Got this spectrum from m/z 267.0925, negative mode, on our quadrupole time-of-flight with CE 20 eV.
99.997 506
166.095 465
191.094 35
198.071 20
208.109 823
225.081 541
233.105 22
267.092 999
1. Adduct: [M-H]-
2. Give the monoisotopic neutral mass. 268.0994
3. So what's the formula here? C11H16N4O2S
4. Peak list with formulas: 225.081 C9H13N4OS-, 99.997 C2H2N3S-
5. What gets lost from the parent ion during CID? C2H2O (ketene) to 225.081
6. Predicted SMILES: n1ncsc1NC(=O)C(NC(C)=O)C1CCCC1
